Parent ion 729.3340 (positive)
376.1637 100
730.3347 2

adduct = [2M+Na]+
formula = C20H23N3O3
fragments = 376.1637 C20H23N3NaO3+
instrument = Bruker timsTOF Pro 2
collision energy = 20 eV
ccs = 260.6
